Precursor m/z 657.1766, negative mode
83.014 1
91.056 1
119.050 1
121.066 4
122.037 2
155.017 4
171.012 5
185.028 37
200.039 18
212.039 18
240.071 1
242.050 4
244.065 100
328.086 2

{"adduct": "[2M-H]-", "formula": "C14H19NO6S", "fragments": "244.065 C10H14NO4S-; 242.050 C10H12NO4S-; 212.039 C9H10NO3S-; 200.039 C8H10NO3S-; 185.028 C8H9O3S-; 171.012 C7H7O3S-; 155.017 C7H7O2S-; 121.066 C8H9O-", "rdbe": "6", "smiles": "COc1ccc(C)cc1S(=O)(=O)N1CCOC(CC(=O)O)C1", "instrument": "Bruker timsTOF Pro 2", "collision_energy": "60 eV", "ccs": "238.4"}
